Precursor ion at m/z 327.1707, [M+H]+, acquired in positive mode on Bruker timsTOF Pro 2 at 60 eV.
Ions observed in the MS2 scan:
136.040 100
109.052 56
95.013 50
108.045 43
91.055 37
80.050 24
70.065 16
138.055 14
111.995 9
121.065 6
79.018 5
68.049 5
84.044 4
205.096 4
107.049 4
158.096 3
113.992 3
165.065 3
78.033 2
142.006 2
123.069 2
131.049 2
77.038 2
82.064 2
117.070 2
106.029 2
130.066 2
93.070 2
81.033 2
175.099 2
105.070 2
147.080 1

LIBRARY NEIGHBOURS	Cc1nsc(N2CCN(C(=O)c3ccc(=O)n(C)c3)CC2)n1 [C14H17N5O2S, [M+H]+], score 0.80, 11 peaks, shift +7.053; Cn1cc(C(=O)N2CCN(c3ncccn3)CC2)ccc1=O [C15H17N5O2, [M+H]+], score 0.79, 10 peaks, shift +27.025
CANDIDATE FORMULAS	C19H22N2O3 (+1.2 ppm), C15H26F3O2P (+3.6 ppm), C9H23FN8O2S (-4.4 ppm), C14H28F2N2S2 (-8.5 ppm); 42 CHNOPSFCl formulas within 10 ppm
FORMULA	C19H22N2O3
FRAGMENTS	138.055 C7H8NO2+, 136.040 C7H6NO2+, 121.065 C8H9O+, 109.052 C6H7NO+, 108.045 C6H6NO+, 91.055 C7H7+, 80.050 C5H6N+, 70.065 C4H8N+
GROUPS	amide, methoxy, benzene ring, pyridine, pyrrolidine
SMILES	COc1ccccc1CC1CCCN1C(=O)c1ccc(=O)n(C)c1
NAME	5-{2-[(2-methoxyphenyl)methyl]pyrrolidine-1-carbonyl}-1-methyl-1,2-dihydropyridin-2-one
